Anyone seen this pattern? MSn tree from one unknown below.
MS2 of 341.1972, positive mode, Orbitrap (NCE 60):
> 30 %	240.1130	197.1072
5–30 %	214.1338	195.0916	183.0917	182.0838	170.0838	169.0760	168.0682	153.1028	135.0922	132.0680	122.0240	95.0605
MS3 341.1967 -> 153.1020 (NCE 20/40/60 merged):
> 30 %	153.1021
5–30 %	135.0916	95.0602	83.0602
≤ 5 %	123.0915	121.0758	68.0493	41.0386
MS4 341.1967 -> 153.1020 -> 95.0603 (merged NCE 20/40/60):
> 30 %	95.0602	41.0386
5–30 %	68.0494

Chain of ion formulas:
C19H25N4O2+ -(C11H12N2O)-> C8H13N2O+ -(C3H6O)-> C5H7N2+
Precursor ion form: [M+H]+. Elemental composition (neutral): C19H24N4O2. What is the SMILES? O=C(NCC1CCCO1)N1CCC(c2ccc3cccnc3n2)CC1.
